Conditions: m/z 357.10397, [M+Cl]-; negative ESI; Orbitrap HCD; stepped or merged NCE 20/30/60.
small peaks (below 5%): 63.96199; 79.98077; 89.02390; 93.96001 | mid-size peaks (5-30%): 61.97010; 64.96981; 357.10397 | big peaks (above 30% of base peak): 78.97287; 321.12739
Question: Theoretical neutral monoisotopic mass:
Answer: 322.1351
Question: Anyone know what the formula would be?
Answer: C16H22N2O3S
Question: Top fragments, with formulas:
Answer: 321.12739 C16H21N2O3S-, 78.97287 HNO2S-, 64.96981 HO2S-, 63.96199 O2S-, 61.97010 NOS-
Question: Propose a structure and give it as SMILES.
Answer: NS(=O)(=O)Cc1cccc(C(=O)NC2CC23CCCCC3)c1
